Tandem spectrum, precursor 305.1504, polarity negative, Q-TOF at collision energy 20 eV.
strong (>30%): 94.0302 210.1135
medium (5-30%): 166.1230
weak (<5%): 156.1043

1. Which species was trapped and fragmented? [M-H]-
2. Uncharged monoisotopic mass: 306.1580
3. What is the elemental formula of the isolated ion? C16H21N2O4-
4. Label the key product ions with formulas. 210.1135 C11H16NO3-; 166.1230 C10H16NO-; 94.0302 C5H4NO-
5. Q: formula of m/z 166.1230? C10H16NO-
6. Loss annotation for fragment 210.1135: C5H5NO
7. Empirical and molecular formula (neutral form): C16H22N2O4
8. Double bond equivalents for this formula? 7
9. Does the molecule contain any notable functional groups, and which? carboxylic acid; amide; pyridine; piperidine
10. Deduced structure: O=C(O)CCC1CCCCN1C(=O)CCn1ccccc1=O
